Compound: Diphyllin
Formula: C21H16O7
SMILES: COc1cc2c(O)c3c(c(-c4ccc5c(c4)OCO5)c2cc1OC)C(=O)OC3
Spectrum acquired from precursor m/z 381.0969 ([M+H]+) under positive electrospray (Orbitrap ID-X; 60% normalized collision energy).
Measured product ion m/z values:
mass/charge Height
233.0597 21
234.0674 49
249.0909 29
262.0622 31
263.0701 25
277.0861 100
291.0654 21
305.0811 47
